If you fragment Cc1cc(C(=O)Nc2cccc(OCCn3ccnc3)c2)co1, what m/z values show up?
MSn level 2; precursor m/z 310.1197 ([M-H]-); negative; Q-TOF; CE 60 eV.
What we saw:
    107.0377; 44.8 C6H5NO-
    108.0456; 25.6 C6H6NO-
    116.0502; 9.6 C8H6N-
    134.0243; 49.4 C7H4NO2-
    144.0453; 100.0 C9H6NO-
    172.0403; 39.7 C10H6NO2-
    186.0554; 16.5 C11H8NO2-
    199.0275; 22.2 C11H5NO3-
Ion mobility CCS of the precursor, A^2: 179.0
